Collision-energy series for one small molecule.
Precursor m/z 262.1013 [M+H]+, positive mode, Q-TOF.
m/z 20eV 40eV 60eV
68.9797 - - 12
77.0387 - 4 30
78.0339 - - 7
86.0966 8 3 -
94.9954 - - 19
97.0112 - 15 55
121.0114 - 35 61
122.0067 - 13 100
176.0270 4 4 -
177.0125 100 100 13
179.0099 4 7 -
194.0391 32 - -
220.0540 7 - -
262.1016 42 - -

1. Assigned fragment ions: 194.0391 C8H8N3OS+; 177.0125 C8H5N2OS+
2. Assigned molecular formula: C13H15N3OS
3. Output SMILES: C1(C(C)NC(=O)c2cc(-c3cccs3)n[nH]2)CC1
